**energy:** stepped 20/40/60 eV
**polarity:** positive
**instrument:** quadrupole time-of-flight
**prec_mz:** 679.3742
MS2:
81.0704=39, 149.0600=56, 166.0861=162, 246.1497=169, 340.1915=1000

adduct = [2M+H]+
formula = C21H25NO3
smiles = O=C(NC1CCC(Oc2ccccc2)CC1)c1occ2c1CCCC2
